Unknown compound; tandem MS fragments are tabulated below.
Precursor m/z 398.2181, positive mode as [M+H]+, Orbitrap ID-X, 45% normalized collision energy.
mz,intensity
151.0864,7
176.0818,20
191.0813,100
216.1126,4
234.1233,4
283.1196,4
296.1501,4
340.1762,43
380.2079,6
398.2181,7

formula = C21H27N5O3
smiles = CC1CN(c2ccc(NC(=O)c3ccc(N4CCOCC4)nc3)cn2)CC(C)O1
